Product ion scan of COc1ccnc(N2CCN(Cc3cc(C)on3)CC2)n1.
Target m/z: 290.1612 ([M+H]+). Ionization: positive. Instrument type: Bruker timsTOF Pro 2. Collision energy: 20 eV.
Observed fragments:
(152.083,100)
(290.162,84)
(207.125,48)
(178.099,11)
(165.103,3)
(126.067,2)
CCS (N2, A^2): 168.6
